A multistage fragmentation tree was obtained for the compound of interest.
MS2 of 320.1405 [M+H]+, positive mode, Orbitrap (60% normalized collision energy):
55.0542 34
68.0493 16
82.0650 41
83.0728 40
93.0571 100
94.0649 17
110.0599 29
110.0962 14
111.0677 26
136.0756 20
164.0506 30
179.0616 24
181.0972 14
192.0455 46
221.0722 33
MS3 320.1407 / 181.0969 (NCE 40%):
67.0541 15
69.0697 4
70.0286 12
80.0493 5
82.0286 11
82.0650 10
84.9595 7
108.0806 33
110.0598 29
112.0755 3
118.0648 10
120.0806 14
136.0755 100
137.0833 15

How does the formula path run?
C16H19FN3O3+, minus C7H6FNO gives C9H13N2O2+
Q: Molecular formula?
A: C16H18FN3O3
Q: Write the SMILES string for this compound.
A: NC(=O)C1CCN(C2CC(=O)N(c3cccc(F)c3)C2=O)CC1
